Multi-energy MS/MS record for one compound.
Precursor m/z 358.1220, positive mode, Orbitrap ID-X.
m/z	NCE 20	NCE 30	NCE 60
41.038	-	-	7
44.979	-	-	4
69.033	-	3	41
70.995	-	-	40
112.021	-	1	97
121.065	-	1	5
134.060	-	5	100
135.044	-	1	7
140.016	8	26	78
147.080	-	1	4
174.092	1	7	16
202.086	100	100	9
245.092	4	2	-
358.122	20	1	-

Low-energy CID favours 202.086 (C12H12NO2+), whereas high-energy CID favours 134.060 (C8H8NO+).
1. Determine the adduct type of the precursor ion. [M+H]+
2. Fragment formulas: 202.086 C12H12NO2+; 174.092 C11H12NO+; 140.016 C6H6NOS+; 134.060 C8H8NO+; 112.021 C5H6NS+
3. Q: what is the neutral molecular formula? C18H19N3O3S
4. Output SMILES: COc1ccc(-c2nc(CCNC(=O)c3sc(C)nc3C)co2)cc1
